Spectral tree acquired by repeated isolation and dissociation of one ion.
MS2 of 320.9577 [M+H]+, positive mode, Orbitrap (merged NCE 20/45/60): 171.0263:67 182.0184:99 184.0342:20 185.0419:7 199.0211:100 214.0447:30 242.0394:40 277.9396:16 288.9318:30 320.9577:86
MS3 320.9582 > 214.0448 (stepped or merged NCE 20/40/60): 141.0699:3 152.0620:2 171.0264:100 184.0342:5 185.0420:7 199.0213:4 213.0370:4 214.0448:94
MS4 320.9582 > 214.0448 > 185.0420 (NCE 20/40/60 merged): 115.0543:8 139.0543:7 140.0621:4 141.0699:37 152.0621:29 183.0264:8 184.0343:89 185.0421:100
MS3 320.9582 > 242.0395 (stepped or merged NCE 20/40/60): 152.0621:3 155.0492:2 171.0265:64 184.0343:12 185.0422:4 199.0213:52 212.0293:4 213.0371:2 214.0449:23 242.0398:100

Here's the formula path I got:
C14H10BrO2S+ -(CBrO)-> C13H10OS+ -(CHO)-> C12H9S+
C14H10BrO2S+ -(Br)-> C14H10O2S+
Q: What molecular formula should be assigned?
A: C14H9BrO2S
Q: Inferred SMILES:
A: COc1cc2ccccc2c(=O)c2cc(Br)sc12
Q: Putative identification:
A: 2-Bromo-10-methoxy-1-thiabenzo[f]azulen-4-one
